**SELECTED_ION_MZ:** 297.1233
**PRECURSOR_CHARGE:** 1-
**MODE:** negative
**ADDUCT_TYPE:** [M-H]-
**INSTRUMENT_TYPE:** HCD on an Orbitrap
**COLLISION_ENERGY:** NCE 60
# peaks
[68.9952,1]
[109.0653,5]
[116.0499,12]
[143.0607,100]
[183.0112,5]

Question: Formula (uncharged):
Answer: C17H18N2O3
Question: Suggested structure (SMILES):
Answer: c1ccc2cc(NC(=O)C3CCCCC3C(=O)O)cnc2c1
